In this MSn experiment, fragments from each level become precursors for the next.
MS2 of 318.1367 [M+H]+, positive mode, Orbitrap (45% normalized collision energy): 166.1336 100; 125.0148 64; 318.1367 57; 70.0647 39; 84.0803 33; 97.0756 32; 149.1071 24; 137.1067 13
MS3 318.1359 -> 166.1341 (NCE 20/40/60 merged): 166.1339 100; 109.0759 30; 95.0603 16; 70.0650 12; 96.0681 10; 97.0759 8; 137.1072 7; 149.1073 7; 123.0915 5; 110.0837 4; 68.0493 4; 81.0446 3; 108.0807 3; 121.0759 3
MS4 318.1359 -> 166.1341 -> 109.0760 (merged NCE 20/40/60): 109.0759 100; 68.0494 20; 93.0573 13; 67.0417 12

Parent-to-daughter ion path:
C17H21ClN3O+ -(C8H5ClO)-> C9H16N3+ -(C3H7N)-> C6H9N2+
- Elemental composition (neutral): C17H20ClN3O
- What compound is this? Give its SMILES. Cn1cncc1C1CCCN(C(=O)Cc2ccccc2Cl)C1
